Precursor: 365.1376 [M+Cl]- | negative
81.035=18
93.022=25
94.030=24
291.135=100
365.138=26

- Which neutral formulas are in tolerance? C13H26F3N2O2P (-0.6 ppm), C17H25ClF2N2 (+2.3 ppm), C17H22N4O3 (-3.0 ppm), C9H24ClFN8O2 (-3.9 ppm); 20 CHNOPSFCl formulas within 5 ppm
- Suggest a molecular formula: C17H22N4O3
- Propose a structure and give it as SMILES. COCCOc1cc(CNC(=O)C2CCc3nc[nH]c3C2)ccn1
- Instrument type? Orbitrap ID-X, MSn scans merged into one pseudo-MS2
- Which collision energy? merged NCE 15/20/40/60
